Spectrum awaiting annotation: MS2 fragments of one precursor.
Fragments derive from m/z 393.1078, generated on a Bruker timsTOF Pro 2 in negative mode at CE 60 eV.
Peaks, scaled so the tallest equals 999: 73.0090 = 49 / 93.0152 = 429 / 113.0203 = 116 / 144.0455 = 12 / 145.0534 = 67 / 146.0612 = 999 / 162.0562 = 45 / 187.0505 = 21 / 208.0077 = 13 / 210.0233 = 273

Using [M-H]-, the arithmetic 393.1078 + 1.0073 gives 394.1151 Da for M.
Formula: C19H20F2N2O3S, -3.0 ppm, RDBE 10 (one of 185 candidates at 10 ppm).
Fragment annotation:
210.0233 C9H8NO3S-, loss of C10H11F2N
146.0612 C9H8NO-, loss of C10H11F2NO2S
145.0534 C9H7NO-, loss of C10H12F2NO2S
113.0203 C6H3F2-, loss of C13H16N2O3S
Match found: C19H20F2N2O3S / Fc1ccc(C(NS(=O)(=O)c2ccc3c(c2)C(=O)NCC3)C(C)C)c(F)c1
